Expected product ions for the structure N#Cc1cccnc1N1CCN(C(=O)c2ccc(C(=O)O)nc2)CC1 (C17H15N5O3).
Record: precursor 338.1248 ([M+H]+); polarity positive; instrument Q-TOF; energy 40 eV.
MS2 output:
# Mass|Intensity|Annotation
215.093|100|C11H11N4O+
173.083|51|C9H9N4+
146.071|40|C8H8N3+
169.006|25|
172.087|25|C10H10N3+
106.029|15|C6H4NO+
144.056|12|C8H6N3+
150.018|10|C7H4NO3+
78.034|9|C5H4N+
122.024|8|C6H4NO2+
292.119|5|C16H14N5O+
145.065|4|
187.098|3|C10H11N4+
121.040|3|C6H5N2O+
170.073|3|C10H8N3+
